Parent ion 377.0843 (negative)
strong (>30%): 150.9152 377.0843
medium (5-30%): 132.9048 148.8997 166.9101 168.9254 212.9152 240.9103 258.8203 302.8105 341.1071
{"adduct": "[M+Cl]-", "candidate_formulas": "C9H20ClFN8OS (-1.3 ppm), C12H18F4N4OS (+3.4 ppm), C12H22O11 (-3.8 ppm), C19H19ClN2O2 (+4.1 ppm); 36 CHNOPSFCl formulas within 5 ppm", "formula": "C12H22O11", "precursor_ion": "C12H22ClO11-", "np_class": "Carbohydrates > Saccharides > Disaccharides", "smiles": "OC1C(O)C(CO)OC(OC2OC(CO)C(O)C(O)C2O)C1O", "name": "trehalose", "reported_from": "Caenorhabditis elegans, Streptomyces coelicolor, Streptomyces albidoflavus, among others", "instrument": "Orbitrap ID-X, MSn scans merged into one pseudo-MS2", "collision_energy": "merged NCE 20/30/40/60"}
